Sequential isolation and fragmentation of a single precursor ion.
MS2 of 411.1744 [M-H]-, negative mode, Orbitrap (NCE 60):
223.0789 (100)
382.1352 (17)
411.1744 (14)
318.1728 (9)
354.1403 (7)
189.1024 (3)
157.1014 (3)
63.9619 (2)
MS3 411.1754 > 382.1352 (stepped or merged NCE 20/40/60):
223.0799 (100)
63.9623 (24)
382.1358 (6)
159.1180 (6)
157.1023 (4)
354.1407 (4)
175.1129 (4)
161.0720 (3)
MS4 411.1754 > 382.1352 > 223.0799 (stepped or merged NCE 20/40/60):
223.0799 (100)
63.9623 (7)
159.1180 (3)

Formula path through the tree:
C23H27N2O3S- -(C2H5)-> C21H22N2O3S- -(C9H7N2O)-> C12H15O2S-
1. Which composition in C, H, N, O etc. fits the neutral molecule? C23H28N2O3S
2. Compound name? 4-CYCLOHEXYL-N-(1-ETHYL-2-OXO-1,2,3,4-TETRAHYDROQUINOLIN-6-YL)BENZENE-1-SULFONAMIDE
3. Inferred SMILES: C1(=O)CCc2cc(NS(=O)(=O)c3ccc(C4CCCCC4)cc3)ccc2N1CC
